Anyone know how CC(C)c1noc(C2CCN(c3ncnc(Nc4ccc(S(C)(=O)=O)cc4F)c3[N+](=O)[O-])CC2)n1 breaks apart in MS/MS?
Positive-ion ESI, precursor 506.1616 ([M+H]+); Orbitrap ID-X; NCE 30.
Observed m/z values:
S (over 30%):
82.0646 [C5H8N+], 87.0911, 194.1284 [C10H16N3O+], 273.0398, 275.0373, 309.0816 [C13H14FN4O2S+], 346.0892, 347.0970 [C16H16FN4O2S+], 374.0843, 472.1560 [C21H23FN7O3S+], 506.1614 [C21H25FN7O5S+]
M (5 to 30%):
69.0079 [C2HN2O+], 80.0489 [C5H6N+], 113.0703 [C5H9N2O+], 152.0939, 189.0764, 308.0696, 348.1049, 360.0935 [C16H15FN5O2S+], 392.1636 [C20H19FN7O+]
